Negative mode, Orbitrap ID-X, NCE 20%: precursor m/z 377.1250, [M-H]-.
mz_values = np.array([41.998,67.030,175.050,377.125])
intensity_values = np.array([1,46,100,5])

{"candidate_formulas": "C12H28ClN2O7P (0.0 ppm), C20H18N4O4 (-1.4 ppm), C11H17F3N10S (+3.3 ppm), C14H24Cl2N6O2 (-4.0 ppm), C16H27Cl2F3O2 (-4.6 ppm); 63 CHNOPSFCl formulas within 5 ppm", "formula": "C20H18N4O4", "fragments": "67.030 C3H3N2-", "groups": "carbamate; benzene ring; pyrazole", "smiles": "O=C(N=C(NC(=O)OCc1ccccc1)n1cccn1)OCc1ccccc1"}
